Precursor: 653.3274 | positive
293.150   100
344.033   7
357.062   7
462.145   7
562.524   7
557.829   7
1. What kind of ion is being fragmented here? [2M+Na]+
2. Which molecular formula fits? C16H21N5O2
3. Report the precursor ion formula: C32H42N10NaO4+
4. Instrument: Bruker timsTOF Pro 2
5. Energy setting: stepped 20/40/60 eV
6. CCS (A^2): 252.6
